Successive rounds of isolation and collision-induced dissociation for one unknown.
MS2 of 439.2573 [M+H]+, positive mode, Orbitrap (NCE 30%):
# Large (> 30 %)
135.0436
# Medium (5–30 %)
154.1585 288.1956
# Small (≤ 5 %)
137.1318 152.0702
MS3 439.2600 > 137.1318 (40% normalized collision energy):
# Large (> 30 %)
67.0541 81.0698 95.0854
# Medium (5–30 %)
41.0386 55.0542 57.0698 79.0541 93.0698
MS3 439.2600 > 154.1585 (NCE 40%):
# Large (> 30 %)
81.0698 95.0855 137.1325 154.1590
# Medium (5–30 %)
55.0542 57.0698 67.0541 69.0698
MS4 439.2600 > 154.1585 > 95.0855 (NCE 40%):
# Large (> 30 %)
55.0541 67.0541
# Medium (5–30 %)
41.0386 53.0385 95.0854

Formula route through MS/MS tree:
C26H35N2O4+ -(C16H18N2O4)-> C10H17+
C26H35N2O4+ -(C16H15NO4)-> C10H20N+ -(C3H9N)-> C7H11+
State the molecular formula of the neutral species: C26H34N2O4
Tentative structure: COc1ccc(C(=O)NCC2(C)CC(NC(=O)c3ccc(OC)cc3)CC(C)(C)C2)cc1
Compound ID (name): 4-methoxy-N-(3-{[(4-methoxybenzoyl)amino]methyl}-3,5,5-trimethylcyclohexyl)benzamide
